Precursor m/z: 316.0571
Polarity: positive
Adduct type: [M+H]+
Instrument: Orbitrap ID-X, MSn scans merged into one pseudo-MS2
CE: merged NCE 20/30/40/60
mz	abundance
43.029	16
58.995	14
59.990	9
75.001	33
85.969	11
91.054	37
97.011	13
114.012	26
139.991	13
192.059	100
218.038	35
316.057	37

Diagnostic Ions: 91.054 = benzyl/tropylium
Formula: C15H13N3OS2
Smiles: O=C(Cc1cccs1)Nc1nnc(Cc2ccccc2)s1
